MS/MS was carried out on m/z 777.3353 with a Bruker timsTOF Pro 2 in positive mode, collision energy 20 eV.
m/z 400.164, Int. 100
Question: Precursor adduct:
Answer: [2M+Na]+
Question: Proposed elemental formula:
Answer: C22H23N3O3
Question: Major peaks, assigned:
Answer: 400.164 C22H23N3NaO3+
